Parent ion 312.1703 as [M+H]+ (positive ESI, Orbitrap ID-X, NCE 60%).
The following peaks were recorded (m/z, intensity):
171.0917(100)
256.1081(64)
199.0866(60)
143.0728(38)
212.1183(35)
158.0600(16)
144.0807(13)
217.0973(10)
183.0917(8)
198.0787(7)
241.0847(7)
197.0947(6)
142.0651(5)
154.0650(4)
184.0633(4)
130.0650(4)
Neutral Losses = C4H8 (butene) to 256.1081
Formula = C18H21N3O2
Rdbe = 10
Groups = benzene ring; pyrimidine
Smiles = Cn1c(=O)c2c(-c3ccccc3)n(C(C)(C)C)cc2n(C)c1=O
